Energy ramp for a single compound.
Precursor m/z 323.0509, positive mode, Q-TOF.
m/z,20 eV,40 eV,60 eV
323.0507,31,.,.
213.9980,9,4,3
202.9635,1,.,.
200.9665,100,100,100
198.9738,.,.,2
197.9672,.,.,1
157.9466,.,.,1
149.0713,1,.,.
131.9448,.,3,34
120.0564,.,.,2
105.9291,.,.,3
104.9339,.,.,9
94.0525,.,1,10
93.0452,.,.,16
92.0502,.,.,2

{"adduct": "[M+H]+", "formula": "C13H15BrN4O", "smiles": "Cc1ccc(N(C)C(=O)c2nn(C)c(C)c2Br)nc1"}
